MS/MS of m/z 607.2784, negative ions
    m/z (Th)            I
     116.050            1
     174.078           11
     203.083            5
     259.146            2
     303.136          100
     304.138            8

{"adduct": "[2M-H]-", "formula": "C16H20N2O4", "fragments": "303.136 C16H19N2O4-, 203.083 C11H11N2O2-, 174.078 C7H12NO4-", "smiles": "CC(C)OCC(=O)NC(Cc1c[nH]c2ccccc12)C(=O)O", "instrument": "Bruker timsTOF Pro 2", "collision_energy": "stepped 20/40/60 eV", "ccs": "232.2"}
